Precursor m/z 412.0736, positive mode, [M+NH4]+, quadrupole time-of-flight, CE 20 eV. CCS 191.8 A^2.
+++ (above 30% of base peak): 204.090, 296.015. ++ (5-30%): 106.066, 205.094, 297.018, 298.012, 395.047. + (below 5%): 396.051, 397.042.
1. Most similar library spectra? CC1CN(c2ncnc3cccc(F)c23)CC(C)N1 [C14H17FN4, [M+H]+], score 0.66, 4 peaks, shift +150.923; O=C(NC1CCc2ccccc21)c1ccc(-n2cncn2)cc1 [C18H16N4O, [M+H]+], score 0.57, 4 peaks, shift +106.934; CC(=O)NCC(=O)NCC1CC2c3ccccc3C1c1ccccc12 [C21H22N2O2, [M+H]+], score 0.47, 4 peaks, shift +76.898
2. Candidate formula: C17H15ClN2O5S
3. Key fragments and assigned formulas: 395.047 C17H16ClN2O5S+, 296.015 C13H11ClNO3S+, 106.066 C7H8N+
4. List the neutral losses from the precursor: H3N (ammonia from the adduct) to 395.047
5. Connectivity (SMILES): O=C1CCC(=O)N1Cc1ccc(NS(=O)(=O)c2cccc(Cl)c2O)cc1
6. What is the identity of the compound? 3-chloro-N-{4-[(2,5-dioxopyrrolidin-1-yl)methyl]phenyl}-2-hydroxybenzene-1-sulfonamide
